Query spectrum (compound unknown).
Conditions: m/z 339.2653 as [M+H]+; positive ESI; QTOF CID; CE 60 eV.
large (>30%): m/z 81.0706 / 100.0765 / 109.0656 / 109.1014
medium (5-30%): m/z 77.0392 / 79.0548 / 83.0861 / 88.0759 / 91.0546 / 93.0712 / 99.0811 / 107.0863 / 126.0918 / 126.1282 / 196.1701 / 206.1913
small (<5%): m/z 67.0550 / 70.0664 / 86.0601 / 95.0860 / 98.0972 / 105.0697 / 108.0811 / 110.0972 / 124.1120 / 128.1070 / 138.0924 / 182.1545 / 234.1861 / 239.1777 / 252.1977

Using [M+H]+, the arithmetic 339.2653 - 1.0073 gives 338.2580 Da for M.
13 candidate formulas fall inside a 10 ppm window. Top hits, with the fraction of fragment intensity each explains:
C19H34N2O3 +3.2 ppm, 100%
C17H31FN6 -4.1 ppm, 70%
C12H31FN8O2 +7.8 ppm, 33%
C24H34O -8.7 ppm, 64%
Anyone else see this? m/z 100.0765 fits C5H10NO+ from C19H34N2O3 but nothing from C17H31FN6.
best_formula=C19H34N2O3 ppm_error=+3.2 rdbe=4
Here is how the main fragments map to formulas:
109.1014 C8H13+, loss of C11H22N2O3
109.0656 C7H9O+, loss of C12H26N2O2
100.0765 C5H10NO+, loss of C14H25NO2; methylene-morpholinium
81.0706 C6H9+, loss of C13H26N2O3
79.0548 C6H7+, loss of C13H28N2O3
Give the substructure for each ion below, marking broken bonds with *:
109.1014 *CC1(C*)CCCCC1
109.0656 *C(=O)C1(*)CCCCC1
100.0765 *CN1CCOCC1
Structure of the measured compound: 1-hydroxy-N-({1-[(morpholin-4-yl)methyl]cyclohexyl}methyl)cyclohexane-1-carboxamide, C19H34N2O3, C1CCC(O)(C(=O)NCC2(CN3CCOCC3)CCCCC2)CC1.
